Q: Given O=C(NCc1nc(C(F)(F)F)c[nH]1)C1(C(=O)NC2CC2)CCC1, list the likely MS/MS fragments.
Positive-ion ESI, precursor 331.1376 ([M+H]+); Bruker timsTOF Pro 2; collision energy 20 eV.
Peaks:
138.0558(38) C7H8NO2+ | 149.0330(33) C5H4F3N2+ | 165.1027(9) C9H13N2O+ | 166.0592(7) C5H7F3N3+ | 166.0870(22) C9H12NO2+ | 183.1134(4) C9H15N2O2+ | 192.0387(56) C6H5F3N3O+ | 206.0908(11) C8H11F3N3+ | 246.0853(4) C10H11F3N3O+ | 274.0805(93) C11H11F3N3O2+ | 313.1279(31) C14H16F3N4O+ | 331.1382(100) C14H18F3N4O2+
